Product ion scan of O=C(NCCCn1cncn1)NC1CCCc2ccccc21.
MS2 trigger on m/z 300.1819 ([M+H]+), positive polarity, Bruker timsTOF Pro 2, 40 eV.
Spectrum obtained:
153.077;14.1[C6H9N4O+] 131.086;100.0[C10H11+] 129.070;5.7[C10H9+] 116.061;2.4[C9H8+] 110.072;15.6[C5H8N3+] 101.071;30.5[C4H9N2O+] 91.054;19.0[C7H7+] 73.040;2.4[C2H5N2O+]
Ion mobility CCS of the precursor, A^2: 168.4
